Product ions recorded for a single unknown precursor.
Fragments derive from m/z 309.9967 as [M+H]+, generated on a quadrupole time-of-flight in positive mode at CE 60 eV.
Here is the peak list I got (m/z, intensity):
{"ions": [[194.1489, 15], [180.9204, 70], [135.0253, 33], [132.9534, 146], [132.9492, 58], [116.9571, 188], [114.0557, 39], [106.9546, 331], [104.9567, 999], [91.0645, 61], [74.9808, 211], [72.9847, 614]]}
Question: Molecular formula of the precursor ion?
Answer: C10H13ClNO4S2+
Question: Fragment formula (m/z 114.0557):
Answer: C5H8NO2+
Question: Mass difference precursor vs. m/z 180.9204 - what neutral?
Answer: C6H11NO2
Question: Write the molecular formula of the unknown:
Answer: C10H12ClNO4S2
Question: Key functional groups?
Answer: carboxylic acid, sulfonamide, thiophene, aryl chloride
Question: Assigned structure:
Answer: O=C(O)CN(CC1CC1)S(=O)(=O)c1ccc(Cl)s1
Question: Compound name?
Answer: 2-[N-(cyclopropylmethyl)-5-chlorothiophene-2-sulfonamido]acetic acid
